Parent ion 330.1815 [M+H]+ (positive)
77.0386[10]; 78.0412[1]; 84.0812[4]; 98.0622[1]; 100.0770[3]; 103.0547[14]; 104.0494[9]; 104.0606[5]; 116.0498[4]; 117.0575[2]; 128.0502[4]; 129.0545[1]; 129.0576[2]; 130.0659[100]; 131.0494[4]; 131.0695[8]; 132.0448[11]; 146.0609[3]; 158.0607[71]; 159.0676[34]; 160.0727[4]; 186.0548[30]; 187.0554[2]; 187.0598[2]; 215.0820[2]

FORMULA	C18H23N3O3
PRECURSOR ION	C18H24N3O3+
FRAGMENTS	186.0548 C11H8NO2+; 158.0607 C10H8NO+; 146.0609 C9H8NO+; 130.0659 C9H8N+; 128.0502 C9H6N+; 116.0498 C8H6N+; 84.0812 C5H10N+; 77.0386 C6H5+
GROUPS	amide; tertiary amine; benzene ring; pyridine; morpholine
SMILES	CN(C)CC1CN(C(=O)Cn2ccc(=O)c3ccccc32)CCO1
NAME	1-(2-{2-[(dimethylamino)methyl]morpholin-4-yl}-2-oxoethyl)-1,4-dihydroquinolin-4-one
INSTRUMENT	Bruker timsTOF Pro 2
COLLISION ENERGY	60 eV
CCS	166.7
